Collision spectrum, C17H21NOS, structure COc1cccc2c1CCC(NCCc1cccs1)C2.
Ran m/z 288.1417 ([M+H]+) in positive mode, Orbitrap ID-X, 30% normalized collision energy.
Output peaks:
- ≤ 5 %: 128.053 [C6H10NS+]
- 5–30 %: 111.026 [C6H7S+]	190.122 [C12H16NO+]	288.142 [C17H22NOS+]
- > 30 %: 161.096 [C11H13O+]
